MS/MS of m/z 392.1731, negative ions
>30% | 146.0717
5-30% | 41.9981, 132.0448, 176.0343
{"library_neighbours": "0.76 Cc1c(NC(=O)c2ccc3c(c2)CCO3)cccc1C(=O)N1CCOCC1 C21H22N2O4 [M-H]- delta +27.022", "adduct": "[M-H]-", "candidate_formulas": "C10H28FN7O6S (-0.5 ppm), C21H23N5O3 (+0.7 ppm), C19H25F2N5S (+1.3 ppm), C21H31NO2S2 (+1.9 ppm), C11H29FN5O7P (+3.8 ppm); 40 CHNOPSFCl formulas within 5 ppm", "formula": "C21H23N5O3", "fragments": "146.0717 C8H8N3-; 132.0448 C8H6NO-; 41.9981 CNO-", "diagnostic_ions": "41.9981 = cyanate", "smiles": "Cc1c(NC(=O)c2cnc3c(c2)c(C)nn3C)cccc1C(=O)N1CCOCC1", "instrument": "Orbitrap ID-X", "collision_energy": "NCE 60"}
